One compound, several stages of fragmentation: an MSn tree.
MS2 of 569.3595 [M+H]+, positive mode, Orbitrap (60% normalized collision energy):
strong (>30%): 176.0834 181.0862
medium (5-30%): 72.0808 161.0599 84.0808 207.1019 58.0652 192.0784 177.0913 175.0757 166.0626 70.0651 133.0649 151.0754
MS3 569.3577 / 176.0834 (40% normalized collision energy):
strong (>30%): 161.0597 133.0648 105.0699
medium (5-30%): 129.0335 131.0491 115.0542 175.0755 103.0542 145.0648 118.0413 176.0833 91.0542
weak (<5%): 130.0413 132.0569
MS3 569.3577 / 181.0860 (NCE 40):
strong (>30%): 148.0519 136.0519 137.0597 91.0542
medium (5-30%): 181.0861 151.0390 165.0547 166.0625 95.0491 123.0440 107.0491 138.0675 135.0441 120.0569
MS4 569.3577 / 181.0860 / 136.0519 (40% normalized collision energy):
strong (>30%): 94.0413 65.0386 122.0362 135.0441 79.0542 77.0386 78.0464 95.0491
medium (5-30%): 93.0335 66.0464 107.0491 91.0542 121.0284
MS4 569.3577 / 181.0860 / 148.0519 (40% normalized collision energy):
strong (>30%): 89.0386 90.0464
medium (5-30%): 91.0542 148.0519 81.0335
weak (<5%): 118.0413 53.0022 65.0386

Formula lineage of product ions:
C33H49N2O6+, minus C22H37N2O4 gives C11H12O2+
C33H49N2O6+, minus C23H36N2O3 gives C10H13O3+, minus C2H5O gives C8H8O2+
C33H49N2O6+, minus C23H36N2O3 gives C10H13O3+, minus CH5O gives C9H8O2+
Formula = C33H48N2O6
Smiles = c1(OC)cc(C=CCCCN2CCCN(CCCC=Cc3cc(OC)c(OC)c(OC)c3)CC2)cc(OC)c1OC
